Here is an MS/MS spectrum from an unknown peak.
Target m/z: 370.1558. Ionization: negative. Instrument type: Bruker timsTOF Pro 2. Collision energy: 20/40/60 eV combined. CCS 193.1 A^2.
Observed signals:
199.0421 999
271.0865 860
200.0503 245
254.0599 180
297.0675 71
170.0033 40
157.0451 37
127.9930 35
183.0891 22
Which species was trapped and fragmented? [M-H]-
What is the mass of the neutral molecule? 371.1627
What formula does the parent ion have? C15H24N5O4S-
Product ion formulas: 297.0675 C11H13N4O4S-, 271.0865 C10H15N4O3S-, 254.0599 C10H12N3O3S-, 170.0033 C5H4N3O2S-, 157.0451 C6H9N2OS-, 127.9930 C3H2N3OS-
Any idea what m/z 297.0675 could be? C11H13N4O4S-
How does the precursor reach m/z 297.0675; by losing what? C4H11N
Molecular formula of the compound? C15H25N5O4S
Index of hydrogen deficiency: 6
Which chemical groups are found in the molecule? amide; imide; urea; thioether
Top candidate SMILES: CC(Sc1n[nH]c(=O)n1CC1CCCO1)C(=O)NC(=O)NC(C)(C)C
